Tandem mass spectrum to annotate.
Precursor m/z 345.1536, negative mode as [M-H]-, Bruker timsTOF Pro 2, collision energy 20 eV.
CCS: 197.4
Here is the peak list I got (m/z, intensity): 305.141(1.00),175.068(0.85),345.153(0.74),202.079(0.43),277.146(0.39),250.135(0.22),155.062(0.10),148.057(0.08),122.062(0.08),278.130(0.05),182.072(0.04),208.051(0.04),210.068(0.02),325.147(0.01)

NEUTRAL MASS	346.1605
PRECURSOR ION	C18H19F2N4O-
FRAGMENTS	305.141 C18H17N4O-, 202.079 C11H9FN3-, 175.068 C10H8FN2-
FORMULA	C18H20F2N4O
RDBE	10
GROUPS	urea; benzene ring; pyrazole
SMILES	c1cccc(C)c1-n1ncc(NC(=O)NC23CCCC2C3)c1C(F)F
NAME	rac-3-[(1R,5R)-bicyclo[3.1.0]hexan-1-yl]-1-[5-(difluoromethyl)-1-(2-methylphenyl)-1H-pyrazol-4-yl]urea
